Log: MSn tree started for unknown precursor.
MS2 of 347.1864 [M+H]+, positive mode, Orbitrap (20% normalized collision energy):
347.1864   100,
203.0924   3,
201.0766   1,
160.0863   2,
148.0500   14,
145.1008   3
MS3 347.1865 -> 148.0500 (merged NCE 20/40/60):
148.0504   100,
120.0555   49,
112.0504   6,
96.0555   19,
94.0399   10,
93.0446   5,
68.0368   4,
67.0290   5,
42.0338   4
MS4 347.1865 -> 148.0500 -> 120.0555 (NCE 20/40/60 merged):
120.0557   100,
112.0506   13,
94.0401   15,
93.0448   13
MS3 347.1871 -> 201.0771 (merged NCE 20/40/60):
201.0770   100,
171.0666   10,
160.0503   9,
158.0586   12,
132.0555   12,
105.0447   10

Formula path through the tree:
C21H23N4O+ -(C14H17N)-> C7H6N3O+ -(CO)-> C6H6N3+
C21H23N4O+ -(C11H14)-> C10H9N4O+
Top-ranked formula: C21H22N4O. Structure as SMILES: Cc1ccccc1C1CC(N(C(=O)c2cnc3nccn3c2)C2CC2)C1.
